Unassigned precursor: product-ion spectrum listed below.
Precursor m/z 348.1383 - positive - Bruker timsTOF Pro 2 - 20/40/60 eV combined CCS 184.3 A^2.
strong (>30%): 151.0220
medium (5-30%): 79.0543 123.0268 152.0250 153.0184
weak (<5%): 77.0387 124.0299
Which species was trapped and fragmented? [M+H]+
Formula: C17H21N3O3S
Candidate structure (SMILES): c1cc(SC)ccc1C(=O)N1CCOCC1c1noc(C(C)C)n1
